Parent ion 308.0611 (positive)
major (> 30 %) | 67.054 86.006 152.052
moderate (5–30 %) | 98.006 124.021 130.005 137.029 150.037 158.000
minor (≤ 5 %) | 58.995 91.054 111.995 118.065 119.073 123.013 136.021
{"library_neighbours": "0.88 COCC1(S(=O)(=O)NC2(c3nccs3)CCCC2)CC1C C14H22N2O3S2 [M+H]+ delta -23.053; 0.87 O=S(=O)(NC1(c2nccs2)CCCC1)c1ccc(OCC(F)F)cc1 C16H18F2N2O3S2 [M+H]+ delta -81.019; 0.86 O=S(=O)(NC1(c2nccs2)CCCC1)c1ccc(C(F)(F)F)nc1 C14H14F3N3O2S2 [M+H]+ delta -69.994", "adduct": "[M+H]+", "candidate_formulas": "C10H13NO10 (-0.4 ppm), C10H12F2N3O4P (+1.5 ppm), C7H11ClFN9S (+2.5 ppm), C14H14ClN3OS (-2.6 ppm), C9H8F3N5O4 (+3.2 ppm); 34 CHNOPSFCl formulas within 5 ppm", "formula": "C14H14ClN3OS", "name": "3-chloro-N-[1-(1,3-thiazol-2-yl)cyclopentyl]pyridine-2-carboxamide", "smiles": "O=C(NC1(c2nccs2)CCCC1)c1ncccc1Cl", "instrument": "Orbitrap ID-X", "collision_energy": "NCE 60%"}
